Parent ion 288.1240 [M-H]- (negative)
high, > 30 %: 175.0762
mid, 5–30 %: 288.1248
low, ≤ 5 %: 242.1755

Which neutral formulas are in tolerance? C16H19NO4 (-0.5 ppm), C9H16F5N5 (-4.5 ppm), C9H16FN7O3 (+4.9 ppm), C14H16FN5O (-9.0 ppm), C8H20FN3O7 (+9.5 ppm); 22 CHNOPSFCl formulas within 10 ppm
Give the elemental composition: C16H19NO4
Note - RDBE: 8
Molecular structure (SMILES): Cc1ccccc1C1CC1C(=O)N1CCOCC1C(=O)O
Instrument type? Bruker timsTOF Pro 2
Collision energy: 20 eV
Collision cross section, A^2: 180.9
